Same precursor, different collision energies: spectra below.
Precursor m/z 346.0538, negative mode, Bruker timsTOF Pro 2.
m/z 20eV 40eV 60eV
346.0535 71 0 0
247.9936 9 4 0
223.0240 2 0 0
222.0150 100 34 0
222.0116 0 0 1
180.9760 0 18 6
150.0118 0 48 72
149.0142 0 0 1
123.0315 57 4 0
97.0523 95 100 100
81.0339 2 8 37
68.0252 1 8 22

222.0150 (C11H9ClNS-) rules the low-energy spectrum, and 97.0523 (C3H5N4-) rules the high-energy one.
{"adduct": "[M-H]-", "fragments": "222.0150 C11H9ClNS-; 123.0315 C4H3N4O-; 97.0523 C3H5N4-; 68.0252 C2H2N3-", "formula": "C15H14ClN5OS", "smiles": "O=C(Cc1csc(Cc2cccc(Cl)c2)n1)NCc1nnc[nH]1", "name": "2-{2-[(3-chlorophenyl)methyl]-1,3-thiazol-4-yl}-N-[(4H-1,2,4-triazol-3-yl)methyl]acetamide"}
